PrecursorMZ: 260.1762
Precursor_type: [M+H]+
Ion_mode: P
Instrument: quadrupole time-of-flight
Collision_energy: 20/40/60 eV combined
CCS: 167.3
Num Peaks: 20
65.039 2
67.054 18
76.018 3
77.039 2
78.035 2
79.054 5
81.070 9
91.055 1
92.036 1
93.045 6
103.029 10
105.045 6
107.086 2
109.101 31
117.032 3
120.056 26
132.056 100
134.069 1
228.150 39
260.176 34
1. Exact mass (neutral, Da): 259.1685
2. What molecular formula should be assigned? C15H21N3O
3. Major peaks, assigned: 228.150 C14H18N3+; 132.056 C7H6N3+; 120.056 C6H6N3+; 109.101 C8H13+; 103.029 C6H3N2+; 93.045 C5H5N2+; 81.070 C6H9+; 67.054 C5H7+
4. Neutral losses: CH4O (methanol) to 228.150
5. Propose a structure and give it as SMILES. COCCC1(CNc2ccc(C#N)nc2)CCCC1
